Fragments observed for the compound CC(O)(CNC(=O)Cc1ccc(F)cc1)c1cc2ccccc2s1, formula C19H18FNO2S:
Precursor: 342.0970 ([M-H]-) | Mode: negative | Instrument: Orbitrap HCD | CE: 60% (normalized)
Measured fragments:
41.9980   12 <CNO-> / 70.0292   45 <C3H4NO-> / 98.0241   33 <C4H4NO2-> / 109.0452   34 / 111.0248   14 / 133.0110   100 / 135.0244   11
